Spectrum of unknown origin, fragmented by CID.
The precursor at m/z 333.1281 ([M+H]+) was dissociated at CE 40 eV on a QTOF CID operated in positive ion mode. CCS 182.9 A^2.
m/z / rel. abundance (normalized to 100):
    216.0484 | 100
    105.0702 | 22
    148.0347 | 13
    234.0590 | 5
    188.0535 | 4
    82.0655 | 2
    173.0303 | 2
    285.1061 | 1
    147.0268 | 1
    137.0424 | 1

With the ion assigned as [M+H]+, the free molecule has mass 333.1281 - 1.0073 = 332.1208.
Of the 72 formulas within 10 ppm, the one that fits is C17H20N2O3S (+4.1 ppm, RDBE 9).
Product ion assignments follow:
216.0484 C12H10NOS+, loss of C5H11NO2
188.0535 C11H10NS+, loss of C6H11NO3
105.0702 C8H9+, loss of C9H12N2O3S
Structure: Cc1ccc(Cc2nc(C(=O)N3CCC(O)(CO)C3)cs2)cc1 (C17H20N2O3S).
Stereo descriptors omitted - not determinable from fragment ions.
